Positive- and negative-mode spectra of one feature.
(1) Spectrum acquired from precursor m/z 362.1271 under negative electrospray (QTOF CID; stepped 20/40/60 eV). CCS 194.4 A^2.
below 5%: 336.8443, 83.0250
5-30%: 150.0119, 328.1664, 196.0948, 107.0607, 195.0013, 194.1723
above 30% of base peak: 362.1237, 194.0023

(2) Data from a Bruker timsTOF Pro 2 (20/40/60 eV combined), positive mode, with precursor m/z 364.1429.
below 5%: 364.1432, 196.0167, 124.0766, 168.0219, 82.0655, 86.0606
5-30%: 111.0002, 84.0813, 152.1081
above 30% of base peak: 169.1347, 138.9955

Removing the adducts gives 363.1344 from 362.1271 as [M-H]-; 363.1356 from 364.1429 as [M+H]+.
1. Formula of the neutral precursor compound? C18H22ClN3O3
2. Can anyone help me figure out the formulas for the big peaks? from the [M+H]+ precursor, 169.1347 C9H17N2O+; 152.1081 C9H14NO+; 138.9955 C7H4ClO+; 111.0002 C6H4Cl+; 84.0813 C5H10N+
3. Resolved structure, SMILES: O=C(NCC(=O)N1CCC(N2CCCC2=O)CC1)c1cccc(Cl)c1
